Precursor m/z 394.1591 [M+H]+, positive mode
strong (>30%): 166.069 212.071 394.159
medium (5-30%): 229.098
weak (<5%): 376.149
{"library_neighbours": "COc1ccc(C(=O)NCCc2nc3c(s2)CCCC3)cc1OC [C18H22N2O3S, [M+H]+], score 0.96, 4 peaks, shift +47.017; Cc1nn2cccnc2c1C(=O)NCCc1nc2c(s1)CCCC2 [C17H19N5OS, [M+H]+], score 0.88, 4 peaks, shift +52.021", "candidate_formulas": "C22H23N3O2S (+1.8 ppm), C16H28ClN3O4S (+7.4 ppm), C18H27Cl2F2N3 (-8.1 ppm), C13H24ClF4N5O2 (-9.3 ppm), C18H24F4NO2P (+9.5 ppm); 118 CHNOPSFCl formulas within 10 ppm", "formula": "C22H23N3O2S", "fragments": "229.098 C13H13N2O2+, 212.071 C13H10NO2+, 166.069 C9H12NS+", "groups": "amide; benzene ring; pyridine; thiazole", "smiles": "O=C(NCCc1nc2c(s1)CCCC2)c1ccc(OCc2ccccn2)cc1", "name": "4-[(pyridin-2-yl)methoxy]-N-[2-(4,5,6,7-tetrahydro-1,3-benzothiazol-2-yl)ethyl]benzamide", "instrument": "Bruker timsTOF Pro 2", "collision_energy": "20 eV", "ccs": "205.9"}
